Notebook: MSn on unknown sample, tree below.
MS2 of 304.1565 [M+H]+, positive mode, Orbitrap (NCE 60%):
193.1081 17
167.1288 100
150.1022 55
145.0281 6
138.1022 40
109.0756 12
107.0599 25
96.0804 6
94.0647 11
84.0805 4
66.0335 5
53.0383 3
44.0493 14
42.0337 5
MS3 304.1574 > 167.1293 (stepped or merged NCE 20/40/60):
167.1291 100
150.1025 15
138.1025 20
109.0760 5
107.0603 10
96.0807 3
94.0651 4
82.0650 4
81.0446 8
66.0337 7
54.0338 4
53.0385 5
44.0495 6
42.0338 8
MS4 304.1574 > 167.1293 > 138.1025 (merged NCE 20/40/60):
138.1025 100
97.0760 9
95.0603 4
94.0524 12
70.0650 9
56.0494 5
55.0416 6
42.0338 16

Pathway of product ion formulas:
C15H19FN5O+ -(C7H4FNO)-> C8H15N4+ -(CH3N)-> C7H12N3+
What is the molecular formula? C15H18FN5O. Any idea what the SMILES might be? Cc1cc(N(C)C)nc(CNC(=O)Nc2ccccc2F)n1.
